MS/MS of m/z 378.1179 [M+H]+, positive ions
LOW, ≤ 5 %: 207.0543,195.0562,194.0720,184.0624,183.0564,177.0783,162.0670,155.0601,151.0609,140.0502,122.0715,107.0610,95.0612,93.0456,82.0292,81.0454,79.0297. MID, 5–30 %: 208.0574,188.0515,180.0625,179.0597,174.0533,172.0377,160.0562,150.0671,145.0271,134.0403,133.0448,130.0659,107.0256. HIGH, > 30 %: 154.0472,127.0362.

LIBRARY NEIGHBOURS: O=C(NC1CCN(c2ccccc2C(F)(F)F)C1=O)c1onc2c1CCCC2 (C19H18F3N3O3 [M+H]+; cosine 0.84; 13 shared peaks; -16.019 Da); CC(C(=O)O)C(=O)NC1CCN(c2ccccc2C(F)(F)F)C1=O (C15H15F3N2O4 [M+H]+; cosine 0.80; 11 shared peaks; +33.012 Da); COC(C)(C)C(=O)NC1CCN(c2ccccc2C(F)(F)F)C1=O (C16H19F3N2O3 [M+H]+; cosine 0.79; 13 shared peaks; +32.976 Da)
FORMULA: C17H14F3N5O2
FRAGMENTS: 180.0625 C10H8F2N+, 145.0271 C7H4F3+, 134.0403 C8H5FN+
SMILES: Cc1noc2ncnc(NC3CCN(c4ccccc4C(F)(F)F)C3=O)c12
NAME: 3-({3-methyl-[1,2]oxazolo[5,4-d]pyrimidin-4-yl}amino)-1-[2-(trifluoromethyl)phenyl]pyrrolidin-2-one
INSTRUMENT: Bruker timsTOF Pro 2
COLLISION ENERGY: 60 eV
CCS: 181.0
